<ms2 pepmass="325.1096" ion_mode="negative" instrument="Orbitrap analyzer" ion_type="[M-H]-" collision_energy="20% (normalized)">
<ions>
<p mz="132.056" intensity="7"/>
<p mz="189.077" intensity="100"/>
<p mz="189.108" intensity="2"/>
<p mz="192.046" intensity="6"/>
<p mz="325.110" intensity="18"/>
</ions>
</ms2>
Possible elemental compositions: C20H14N4O (+0.4 ppm), C12H18N6O3S (+2.4 ppm), C10H20F2N6S2 (+3.0 ppm), C17H15FN4O2 (-3.2 ppm); 29 CHNOPSFCl formulas within 5 ppm
Neutral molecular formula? C17H15FN4O2
What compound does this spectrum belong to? N-{[(1H-1,3-BENZODIAZOL-2-YL)CARBAMOYL]METHYL}-2-(2-FLUOROPHENYL)ACETAMIDE
What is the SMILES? O=C(Cc1ccccc1F)NCC(=O)Nc1nc2ccccc2[nH]1
